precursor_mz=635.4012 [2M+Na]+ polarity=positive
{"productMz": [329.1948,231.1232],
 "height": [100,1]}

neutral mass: 306.2056
formula: C16H26N4O2
fragments: 329.1948 C16H26N4NaO2+
smiles: O=C(CC1(O)CCCCC1)N1CCCCC1c1n[nH]c(C)n1
instrument: Bruker timsTOF Pro 2
collision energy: 40 eV
ccs: 251.0
